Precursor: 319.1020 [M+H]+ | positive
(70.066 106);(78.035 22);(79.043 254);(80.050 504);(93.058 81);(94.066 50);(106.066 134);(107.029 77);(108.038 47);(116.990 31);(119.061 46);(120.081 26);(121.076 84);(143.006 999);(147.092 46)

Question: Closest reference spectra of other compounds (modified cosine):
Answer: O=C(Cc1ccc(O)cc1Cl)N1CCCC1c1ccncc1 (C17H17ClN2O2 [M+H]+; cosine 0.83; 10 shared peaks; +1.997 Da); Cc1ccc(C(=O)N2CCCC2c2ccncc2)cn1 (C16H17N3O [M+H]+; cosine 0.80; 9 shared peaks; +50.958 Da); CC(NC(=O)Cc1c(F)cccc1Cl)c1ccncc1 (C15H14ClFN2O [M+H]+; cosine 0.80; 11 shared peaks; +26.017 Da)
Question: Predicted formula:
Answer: C17H16ClFN2O
Question: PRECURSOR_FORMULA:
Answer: C17H17ClFN2O+
Question: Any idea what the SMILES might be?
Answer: O=C(Cc1c(F)cccc1Cl)N1CCCC1c1ccncc1
Question: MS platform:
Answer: Bruker timsTOF Pro 2
Question: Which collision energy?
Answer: 60 eV
